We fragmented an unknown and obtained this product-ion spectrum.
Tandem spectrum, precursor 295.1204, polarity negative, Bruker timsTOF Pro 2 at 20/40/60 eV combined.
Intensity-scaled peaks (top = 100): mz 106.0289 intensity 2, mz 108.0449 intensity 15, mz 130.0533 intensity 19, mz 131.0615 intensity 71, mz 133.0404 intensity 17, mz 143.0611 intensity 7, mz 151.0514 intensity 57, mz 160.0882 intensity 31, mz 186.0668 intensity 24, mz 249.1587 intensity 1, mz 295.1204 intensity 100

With [M-H]- as the ion type, we get M = 295.1204 + 1.0073 = 296.1277.
Even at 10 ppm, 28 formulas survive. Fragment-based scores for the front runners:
C9H16N10S -1.1 ppm, 100%
C16H16N4O2 +1.2 ppm, 100%
C13H17FN4O3 -2.7 ppm, 100%
C11H17ClN8 +4.1 ppm, 100%
Candidates C16H16N4O2 and C9H16N10S share identical fragment coverage; final call C16H16N4O2 (+1.2 ppm, RDBE 11).
Assigned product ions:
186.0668 C10H8N3O-, loss of C6H7NO
160.0882 C9H10N3-, loss of C7H5NO2
151.0514 C7H7N2O2-, loss of C9H8N2
143.0611 C9H7N2-, loss of C7H8N2O2
133.0404 C7H5N2O-, loss of C9H10N2O
131.0615 C8H7N2-, loss of C8H8N2O2
130.0533 C8H6N2-, loss of C8H9N2O2
108.0449 C6H6NO-, loss of C10H9N3O
Portions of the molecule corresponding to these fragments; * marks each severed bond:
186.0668 *C(=O)NCCc1nc2ccccc2[nH]1
160.0882 *NCCc1nc2ccccc2[nH]1
151.0514 *NC(=O)c1ccc(C)[nH]c1=O
143.0611 *CCc1nc2ccccc2[nH]1
Structure: c1cc(C(=O)NCCc2nc3ccccc3[nH]2)c(=O)[nH]c1C (C16H16N4O2).
